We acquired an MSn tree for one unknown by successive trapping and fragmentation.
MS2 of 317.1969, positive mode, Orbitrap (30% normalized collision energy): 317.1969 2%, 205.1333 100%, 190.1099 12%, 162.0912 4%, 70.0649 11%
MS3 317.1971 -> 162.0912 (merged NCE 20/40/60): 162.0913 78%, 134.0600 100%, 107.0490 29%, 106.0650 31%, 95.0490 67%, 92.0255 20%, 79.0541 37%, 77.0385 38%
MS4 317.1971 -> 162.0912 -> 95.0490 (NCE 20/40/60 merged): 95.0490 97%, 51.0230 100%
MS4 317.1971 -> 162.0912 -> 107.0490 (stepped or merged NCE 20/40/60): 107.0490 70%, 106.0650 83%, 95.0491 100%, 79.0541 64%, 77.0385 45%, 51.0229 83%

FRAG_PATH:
C17H25N4O2+ -(C7H13N3O)-> C10H12NO+ -(C4H5N)-> C6H7O+
C17H25N4O2+ -(C7H13N3O)-> C10H12NO+ -(C3H5N)-> C7H7O+
Adduct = [M+H]+
Formula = C17H24N4O2
Smiles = COc1ccccc1N1CCN(Cc2nc(C(C)C)no2)CC1
